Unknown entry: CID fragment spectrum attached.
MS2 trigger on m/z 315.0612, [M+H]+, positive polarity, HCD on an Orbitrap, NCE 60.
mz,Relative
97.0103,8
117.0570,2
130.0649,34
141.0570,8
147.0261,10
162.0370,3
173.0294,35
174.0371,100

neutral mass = 314.0548
precursor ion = C16H15N2OS2+
fragments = 174.0371 C10H8NS+, 173.0294 C10H7NS+, 97.0103 C5H5S+
formula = C16H14N2OS2
rdbe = 11
groups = amide, pyridine, thiophene
smiles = O=C(Cc1cccs1)NCc1cccnc1-c1ccsc1
